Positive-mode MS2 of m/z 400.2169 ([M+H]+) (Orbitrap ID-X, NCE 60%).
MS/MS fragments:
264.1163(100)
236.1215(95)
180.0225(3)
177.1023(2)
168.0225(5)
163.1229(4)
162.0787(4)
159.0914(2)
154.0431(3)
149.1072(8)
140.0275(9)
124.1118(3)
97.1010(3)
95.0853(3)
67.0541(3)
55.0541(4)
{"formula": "C21H29N5OS", "smiles": "CCC1CCCCN1c1cc(SCC(=O)Nc2ccc(N(C)C)cc2)ncn1", "name": "N-[4-(DIMETHYLAMINO)PHENYL]-2-{[6-(2-ETHYLPIPERIDIN-1-YL)PYRIMIDIN-4-YL]SULFANYL}ACETAMIDE"}
